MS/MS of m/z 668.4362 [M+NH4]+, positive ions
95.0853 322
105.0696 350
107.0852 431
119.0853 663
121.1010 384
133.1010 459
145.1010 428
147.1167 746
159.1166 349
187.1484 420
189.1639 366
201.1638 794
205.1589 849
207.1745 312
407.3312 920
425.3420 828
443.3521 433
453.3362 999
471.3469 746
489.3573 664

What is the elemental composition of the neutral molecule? C36H58O10
What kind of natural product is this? Terpenoids / Triterpenoids / Ursane and Taraxastane triterpenoids
Structure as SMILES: CC1CCC2(C(=O)OC3OC(CO)C(O)C(O)C3O)CCC3(C)C(=CCC4C5(C)CC(O)C(O)C(C)(C)C5CCC43C)C2C1(C)O
Family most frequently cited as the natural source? Rosaceae
Instrument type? Orbitrap ID-X
Which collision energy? stepped or merged NCE 15/20/60
